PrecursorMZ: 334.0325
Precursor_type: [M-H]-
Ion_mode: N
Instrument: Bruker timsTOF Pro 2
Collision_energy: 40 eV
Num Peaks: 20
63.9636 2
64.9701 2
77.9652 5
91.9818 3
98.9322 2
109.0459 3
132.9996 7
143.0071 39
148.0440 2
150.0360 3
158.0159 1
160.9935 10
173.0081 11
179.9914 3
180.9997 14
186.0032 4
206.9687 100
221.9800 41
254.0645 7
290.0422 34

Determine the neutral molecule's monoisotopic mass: 335.0394
Which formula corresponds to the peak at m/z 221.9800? C7H6ClFNO2S-
Identify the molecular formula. C13H15ClFNO4S
Does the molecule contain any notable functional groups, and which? carboxylic acid; sulfonamide; benzene ring; pyrrolidine; aryl fluoride; aryl chloride
Library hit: rac-(3R,4R)-1-(2-chloro-4-fluoro-5-methylbenzenesulfonyl)-4-methylpyrrolidine-3-carboxylic acid
Compound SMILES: Cc1cc(S(=O)(=O)N2CC(C)C(C(=O)O)C2)c(Cl)cc1F
